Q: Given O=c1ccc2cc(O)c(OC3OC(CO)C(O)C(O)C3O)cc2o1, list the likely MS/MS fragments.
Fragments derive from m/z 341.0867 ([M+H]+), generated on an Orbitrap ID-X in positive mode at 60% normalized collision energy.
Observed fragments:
       M/Z     I(rel)
  123.0438        432
  133.0282        354
  135.0440         63
  151.0388        139
  179.0339        999
